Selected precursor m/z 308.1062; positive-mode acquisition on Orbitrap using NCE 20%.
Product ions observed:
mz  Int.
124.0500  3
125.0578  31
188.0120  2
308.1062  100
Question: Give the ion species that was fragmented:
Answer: [M+H]+
Question: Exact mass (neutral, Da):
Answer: 307.0991
Question: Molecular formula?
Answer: C14H17N3O3S
Question: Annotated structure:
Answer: COc1ncc(NS(=O)(=O)c2c(C)cc(C)cc2C)cn1
